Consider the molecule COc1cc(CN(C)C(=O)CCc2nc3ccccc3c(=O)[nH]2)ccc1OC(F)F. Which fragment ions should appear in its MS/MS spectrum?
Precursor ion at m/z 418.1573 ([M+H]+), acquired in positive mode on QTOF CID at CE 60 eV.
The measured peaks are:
strong (>30%): 137.060 173.071
medium (5-30%): 201.066 132.045 122.037 130.065 155.061
weak (<5%): 120.045
CCS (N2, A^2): 195.5
